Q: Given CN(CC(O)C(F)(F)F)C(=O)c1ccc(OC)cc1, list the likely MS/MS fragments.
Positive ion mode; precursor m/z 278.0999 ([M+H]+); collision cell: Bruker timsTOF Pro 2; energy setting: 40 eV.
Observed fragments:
77.0388	23	C6H5+
79.0547	3	C6H7+
92.0262	9
107.0498	22
135.0448	100
